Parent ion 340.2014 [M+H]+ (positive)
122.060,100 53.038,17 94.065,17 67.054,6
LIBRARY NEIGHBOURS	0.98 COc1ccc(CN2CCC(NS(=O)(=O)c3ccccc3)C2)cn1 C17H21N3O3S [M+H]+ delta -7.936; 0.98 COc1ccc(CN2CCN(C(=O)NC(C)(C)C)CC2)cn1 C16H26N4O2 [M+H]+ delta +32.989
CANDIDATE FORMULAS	C20H25N3O2 (-1.6 ppm), C11H27FN7O2P (-2.0 ppm), C13H25N9S (-3.7 ppm), C15H28F3N3S (-4.4 ppm); 14 CHNOPSFCl formulas within 5 ppm
FORMULA	C20H25N3O2
FRAGMENTS	122.060 C7H8NO+; 94.065 C6H8N+; 53.038 C4H5+
NAME	1-{4-[(6-METHOXYPYRIDIN-3-YL)METHYL]PIPERAZIN-1-YL}-3-PHENYLPROPAN-1-ONE
SMILES	COc1ccc(CN2CCN(C(=O)CCc3ccccc3)CC2)cn1
INSTRUMENT	Orbitrap ID-X
COLLISION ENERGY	NCE 60
